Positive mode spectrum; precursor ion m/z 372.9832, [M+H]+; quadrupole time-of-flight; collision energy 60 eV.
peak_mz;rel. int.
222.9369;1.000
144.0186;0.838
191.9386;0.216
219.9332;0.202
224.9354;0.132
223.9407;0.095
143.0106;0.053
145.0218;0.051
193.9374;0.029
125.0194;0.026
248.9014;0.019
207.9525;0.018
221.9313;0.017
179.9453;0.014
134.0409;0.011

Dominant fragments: 222.9369 C7H3BrF3+, 144.0186 C7H3F3+, 143.0106 C7H2F3+. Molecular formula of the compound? C11H12BrF3N2O2S. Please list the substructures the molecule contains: primary amine; sulfonamide; benzene ring; pyrrolidine; trifluoromethyl; aryl bromide. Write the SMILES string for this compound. NC1CCN(S(=O)(=O)c2ccc(Br)cc2C(F)(F)F)C1.
